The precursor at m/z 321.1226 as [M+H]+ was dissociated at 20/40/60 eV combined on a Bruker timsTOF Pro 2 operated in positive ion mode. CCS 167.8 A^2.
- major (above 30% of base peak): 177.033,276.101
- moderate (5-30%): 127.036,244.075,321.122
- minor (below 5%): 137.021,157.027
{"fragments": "276.101 C13H14F4NO+; 244.075 C12H10F4N+", "formula": "C14H16F4N2O2", "rdbe": "6", "groups": "amide; methoxy; tertiary amine; benzene ring; pyrrolidine; trifluoromethyl; aryl fluoride", "smiles": "COC1CC(C(N)=O)N(Cc2ccc(F)c(C(F)(F)F)c2)C1", "name": "(2S,4S)-1-{[4-fluoro-3-(trifluoromethyl)phenyl]methyl}-4-methoxypyrrolidine-2-carboxamide"}
